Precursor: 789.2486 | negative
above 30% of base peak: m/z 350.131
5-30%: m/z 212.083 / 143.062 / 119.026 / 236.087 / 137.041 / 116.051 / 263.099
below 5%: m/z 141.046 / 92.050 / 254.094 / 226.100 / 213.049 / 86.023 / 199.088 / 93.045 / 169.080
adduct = [2M-H]-
formula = C21H18FN3O4
fragments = 350.131 C20H17FN3O2-, 212.083 C12H10N3O-, 143.062 C9H7N2-
smiles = c1ccccc1-n1nc(C(=O)O)cc1C(=O)N1CCOC(c2ccccc2F)C1
name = 5-[2-(2-fluorophenyl)morpholine-4-carbonyl]-1-phenyl-1H-pyrazole-3-carboxylic acid
instrument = Bruker timsTOF Pro 2
collision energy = 60 eV
ccs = 262.7
